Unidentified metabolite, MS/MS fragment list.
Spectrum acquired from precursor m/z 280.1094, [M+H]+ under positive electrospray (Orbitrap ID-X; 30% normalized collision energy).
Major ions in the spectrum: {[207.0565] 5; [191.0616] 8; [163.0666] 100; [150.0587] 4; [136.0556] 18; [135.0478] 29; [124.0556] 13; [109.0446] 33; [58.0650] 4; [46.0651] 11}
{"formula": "C13H14FN3O3", "smiles": "CN(C)C(=O)Cn1c(Cc2ccc(F)cc2)noc1=O"}
